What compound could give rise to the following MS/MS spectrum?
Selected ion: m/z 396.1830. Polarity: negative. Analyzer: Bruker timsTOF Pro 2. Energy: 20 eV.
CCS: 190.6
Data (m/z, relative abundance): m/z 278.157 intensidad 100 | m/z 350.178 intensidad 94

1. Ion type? [M+HCOO]-
2. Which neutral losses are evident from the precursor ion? CH2O2 (formic acid from the adduct) to 350.178
3. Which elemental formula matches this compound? C19H26FNO4
4. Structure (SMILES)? CC(Oc1cccc(F)c1)C(=O)NCC1CCC2(CCOCC2)C1O
